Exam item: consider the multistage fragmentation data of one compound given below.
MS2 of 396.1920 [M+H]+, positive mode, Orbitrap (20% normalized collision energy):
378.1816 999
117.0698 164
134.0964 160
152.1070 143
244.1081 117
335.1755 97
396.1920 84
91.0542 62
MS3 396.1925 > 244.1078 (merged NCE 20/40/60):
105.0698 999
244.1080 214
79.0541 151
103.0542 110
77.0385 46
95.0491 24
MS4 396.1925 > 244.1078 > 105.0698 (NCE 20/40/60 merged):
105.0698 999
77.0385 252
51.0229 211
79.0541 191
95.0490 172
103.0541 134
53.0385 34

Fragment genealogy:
C22H26N3O4+ -(C9H12O2)-> C13H14N3O2+ -(C5H5N3O2)-> C8H9+
1. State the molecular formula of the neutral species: C22H25N3O4
2. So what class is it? Organoheterocyclic compounds / Azolidines
3. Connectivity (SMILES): O=C(CC1NC(=O)N(CCc2ccccc2)C1=O)NC(CO)Cc1ccccc1
